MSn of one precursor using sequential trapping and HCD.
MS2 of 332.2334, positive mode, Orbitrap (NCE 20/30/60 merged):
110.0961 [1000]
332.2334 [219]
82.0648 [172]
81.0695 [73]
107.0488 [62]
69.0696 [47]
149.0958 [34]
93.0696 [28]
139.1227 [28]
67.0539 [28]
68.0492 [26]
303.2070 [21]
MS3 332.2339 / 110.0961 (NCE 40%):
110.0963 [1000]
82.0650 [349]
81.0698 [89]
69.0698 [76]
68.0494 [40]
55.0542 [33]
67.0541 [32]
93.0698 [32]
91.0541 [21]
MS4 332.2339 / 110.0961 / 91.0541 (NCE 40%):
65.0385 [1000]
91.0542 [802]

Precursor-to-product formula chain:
C19H30N3O2+, minus C12H18N2O2 gives C7H12N+, minus H5N gives C7H7+
Question: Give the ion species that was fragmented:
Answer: [M+H]+
Question: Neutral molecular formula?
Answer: C19H29N3O2
Question: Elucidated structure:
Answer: CC(C)Oc1cccc(CNC(=O)CNC2CCNC23CCC3)c1
